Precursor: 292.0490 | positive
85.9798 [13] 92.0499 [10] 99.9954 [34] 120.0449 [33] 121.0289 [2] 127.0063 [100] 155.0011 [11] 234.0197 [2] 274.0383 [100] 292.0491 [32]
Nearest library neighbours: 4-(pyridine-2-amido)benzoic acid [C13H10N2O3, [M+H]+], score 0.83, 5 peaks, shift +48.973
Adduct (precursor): [M+H]+
Formula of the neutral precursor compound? C13H10ClN3O3
Q: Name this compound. 3-(5-chloro-2-methylpyrimidine-4-amido)benzoic acid
Give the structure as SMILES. Cc1ncc(Cl)c(C(=O)Nc2cccc(C(=O)O)c2)n1
Which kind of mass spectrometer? Bruker timsTOF Pro 2
Which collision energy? stepped 20/40/60 eV
Collision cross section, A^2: 165.8
